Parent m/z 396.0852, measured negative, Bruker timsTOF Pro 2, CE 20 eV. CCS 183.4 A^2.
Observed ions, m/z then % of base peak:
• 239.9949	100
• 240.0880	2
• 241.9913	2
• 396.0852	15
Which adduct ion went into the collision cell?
[M-H]-
Exact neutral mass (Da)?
397.0919
Which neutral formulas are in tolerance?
C14H18F3N3O5S (+1.4 ppm), C12H21ClN5O6P (+1.7 ppm), C15H20ClF3N3O2P (-2.3 ppm), C13H16N7O6P (+6.3 ppm), C14H15F4N3O6 (+7.0 ppm); 181 CHNOPSFCl formulas within 10 ppm
What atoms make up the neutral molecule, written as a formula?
C14H18F3N3O5S
Suggested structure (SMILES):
CNC(=O)CN(C)C(=O)CCNS(=O)(=O)c1ccc(OC(F)(F)F)cc1
